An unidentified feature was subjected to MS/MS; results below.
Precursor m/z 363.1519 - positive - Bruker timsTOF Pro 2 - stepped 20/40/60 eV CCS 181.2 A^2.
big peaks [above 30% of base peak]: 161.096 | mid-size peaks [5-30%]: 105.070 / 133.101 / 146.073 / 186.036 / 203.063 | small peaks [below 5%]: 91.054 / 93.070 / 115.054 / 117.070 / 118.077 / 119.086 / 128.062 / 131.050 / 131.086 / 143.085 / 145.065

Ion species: [M+H]+. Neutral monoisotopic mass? 362.1442. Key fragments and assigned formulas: 203.063 C8H9F2N2O2+, 161.096 C11H13O+, 146.073 C10H10O+, 133.101 C10H13+, 105.070 C8H9+. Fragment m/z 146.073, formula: C10H10O+. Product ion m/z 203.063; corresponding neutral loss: C11H12O. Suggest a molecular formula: C19H20F2N2O3. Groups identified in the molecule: amide; benzene ring; pyridine. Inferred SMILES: O1CCC(NC(=O)c2cccnc2OCC(F)F)c2cc(C)cc(C)c21.
